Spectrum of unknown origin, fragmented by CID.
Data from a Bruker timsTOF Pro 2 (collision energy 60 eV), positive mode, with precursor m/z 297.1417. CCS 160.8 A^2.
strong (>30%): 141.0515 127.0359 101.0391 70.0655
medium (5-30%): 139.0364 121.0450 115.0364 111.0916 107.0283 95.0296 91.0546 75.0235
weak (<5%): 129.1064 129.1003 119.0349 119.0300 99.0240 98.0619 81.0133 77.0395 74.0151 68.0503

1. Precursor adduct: [M+H]+
2. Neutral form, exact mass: 296.1336
3. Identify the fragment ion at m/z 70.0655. C4H8N+
4. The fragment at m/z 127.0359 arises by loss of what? C8H14N2O2
5. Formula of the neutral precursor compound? C15H18F2N2O2
6. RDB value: 7
7. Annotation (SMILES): C(Cc1ccc(F)c(F)c1)C(=O)N(C)C1CCN(C)C1=O
